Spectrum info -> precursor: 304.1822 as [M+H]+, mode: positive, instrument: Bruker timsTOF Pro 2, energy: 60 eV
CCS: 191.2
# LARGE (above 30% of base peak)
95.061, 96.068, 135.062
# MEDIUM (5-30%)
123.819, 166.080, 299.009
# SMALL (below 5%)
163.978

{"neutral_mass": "303.1747", "precursor_ion": "C17H23FN3O+", "formula": "C17H22FN3O", "smiles": "Cn1cncc1CNCC1(c2ccc(F)cc2)CCOCC1", "name": "{[4-(4-fluorophenyl)oxan-4-yl]methyl}[(1-methyl-1H-imidazol-5-yl)methyl]amine"}
